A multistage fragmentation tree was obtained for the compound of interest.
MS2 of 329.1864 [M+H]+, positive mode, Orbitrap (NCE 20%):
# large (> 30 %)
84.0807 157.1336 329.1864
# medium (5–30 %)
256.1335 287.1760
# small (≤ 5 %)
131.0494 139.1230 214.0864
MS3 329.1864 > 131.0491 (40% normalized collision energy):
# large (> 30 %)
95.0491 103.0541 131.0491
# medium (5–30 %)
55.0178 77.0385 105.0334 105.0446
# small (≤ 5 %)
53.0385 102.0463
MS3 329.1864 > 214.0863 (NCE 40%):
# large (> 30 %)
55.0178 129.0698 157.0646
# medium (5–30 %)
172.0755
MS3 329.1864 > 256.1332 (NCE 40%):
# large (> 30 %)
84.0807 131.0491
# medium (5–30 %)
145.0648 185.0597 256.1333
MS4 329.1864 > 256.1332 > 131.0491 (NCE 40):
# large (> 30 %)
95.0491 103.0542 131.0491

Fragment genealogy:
C19H25N2O3+ -(C10H18N2O2)-> C9H7O+
C19H25N2O3+ -(C6H13NO)-> C13H12NO2+
C19H25N2O3+ -(C3H7NO)-> C16H18NO2+ -(C7H11NO)-> C9H7O+
1. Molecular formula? C19H24N2O3
2. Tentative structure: CC(=O)N(C)C1CCN(C(=O)CCc2cc3ccccc3o2)CC1
